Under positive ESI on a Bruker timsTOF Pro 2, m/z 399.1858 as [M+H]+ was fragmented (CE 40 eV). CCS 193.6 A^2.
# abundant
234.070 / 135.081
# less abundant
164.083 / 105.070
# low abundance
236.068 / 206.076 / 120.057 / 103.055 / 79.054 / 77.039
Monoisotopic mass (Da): 398.1776
Major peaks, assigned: 234.070 C11H12N3OS+, 135.081 C9H11O+, 105.070 C8H9+, 103.055 C8H7+, 79.054 C6H7+
Notable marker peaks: 77.039 = phenyl
What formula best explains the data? C21H26N4O2S
Which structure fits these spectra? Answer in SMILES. COc1ccccc1C(C)N(C)Cc1csc(-c2c(C)c(C)nn(C)c2=O)n1
